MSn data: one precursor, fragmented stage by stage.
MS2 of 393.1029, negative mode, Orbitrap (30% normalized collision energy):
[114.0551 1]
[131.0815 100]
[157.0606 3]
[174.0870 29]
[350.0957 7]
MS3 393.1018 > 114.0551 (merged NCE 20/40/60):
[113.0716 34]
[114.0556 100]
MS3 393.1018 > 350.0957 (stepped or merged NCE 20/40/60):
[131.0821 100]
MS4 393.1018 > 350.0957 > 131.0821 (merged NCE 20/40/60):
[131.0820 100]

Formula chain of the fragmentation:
C17H18FN4O4S- -(C12H10FN3O2S)-> C5H8NO2-
C17H18FN4O4S- -(CHNO)-> C16H17FN3O3S- -(C11H6FNOS)-> C5H11N2O2-
Anyone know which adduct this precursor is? [M-H]-
Neutral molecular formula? C17H19FN4O4S
Putative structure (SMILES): NC(=O)NCCCC(NC(=O)Cc1csc(-c2ccccc2F)n1)C(=O)O
